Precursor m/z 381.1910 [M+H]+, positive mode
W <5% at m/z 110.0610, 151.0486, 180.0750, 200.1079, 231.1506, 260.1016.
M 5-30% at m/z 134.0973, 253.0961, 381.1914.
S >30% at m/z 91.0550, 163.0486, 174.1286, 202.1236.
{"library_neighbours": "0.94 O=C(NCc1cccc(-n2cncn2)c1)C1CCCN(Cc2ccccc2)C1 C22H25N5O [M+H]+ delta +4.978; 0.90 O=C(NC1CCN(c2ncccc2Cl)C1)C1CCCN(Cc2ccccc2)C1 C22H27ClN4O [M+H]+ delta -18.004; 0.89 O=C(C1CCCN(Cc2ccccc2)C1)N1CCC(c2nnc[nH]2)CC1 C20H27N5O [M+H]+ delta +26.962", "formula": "C19H23F3N4O", "fragments": "202.1236 C13H16NO+; 180.0750 C6H9F3N3+; 163.0486 C6H6F3N2+; 110.0610 C6H8NO+", "groups": "amide; tertiary amine; benzene ring; piperidine; imidazole; trifluoromethyl", "smiles": "O=C(NCc1nccn1CC(F)(F)F)C1CCCN(Cc2ccccc2)C1", "instrument": "Bruker timsTOF Pro 2", "collision_energy": "40 eV", "ccs": "189.7"}
